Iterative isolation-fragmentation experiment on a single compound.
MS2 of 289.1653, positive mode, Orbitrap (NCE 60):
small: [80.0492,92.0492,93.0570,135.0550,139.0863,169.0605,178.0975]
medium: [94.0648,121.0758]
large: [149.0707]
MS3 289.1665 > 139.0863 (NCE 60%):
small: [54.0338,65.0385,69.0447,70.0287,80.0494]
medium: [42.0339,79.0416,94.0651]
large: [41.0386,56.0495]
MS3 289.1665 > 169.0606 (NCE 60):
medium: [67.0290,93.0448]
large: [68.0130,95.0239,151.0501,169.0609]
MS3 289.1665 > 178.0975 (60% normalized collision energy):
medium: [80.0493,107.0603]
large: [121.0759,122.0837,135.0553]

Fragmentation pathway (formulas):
C15H21N4O2+ -(C8H10N2O)-> C7H11N2O+
C15H21N4O2+ -(C6H9NO)-> C9H12N3O+
{"adduct": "[M+H]+", "formula": "C15H20N4O2", "smiles": "CN(C)c1ccc(C(=O)N2CCN(C3CC3)C(=O)C2)cn1"}
